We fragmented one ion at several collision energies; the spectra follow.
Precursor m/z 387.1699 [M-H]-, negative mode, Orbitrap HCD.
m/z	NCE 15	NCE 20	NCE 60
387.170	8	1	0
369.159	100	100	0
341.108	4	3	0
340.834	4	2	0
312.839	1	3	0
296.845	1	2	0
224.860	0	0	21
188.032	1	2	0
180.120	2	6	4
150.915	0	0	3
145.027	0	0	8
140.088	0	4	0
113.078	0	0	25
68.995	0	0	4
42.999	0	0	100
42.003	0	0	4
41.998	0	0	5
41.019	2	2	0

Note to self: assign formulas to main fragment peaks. 369.159 C17H21BF3N2O3-; 113.078 C5H10BO2-. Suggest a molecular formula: C17H24BF3N2O4. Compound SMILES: CC(C)CC(NC(=O)C(C)(C)NC(=O)c1ccccc1C(F)(F)F)B(O)O.
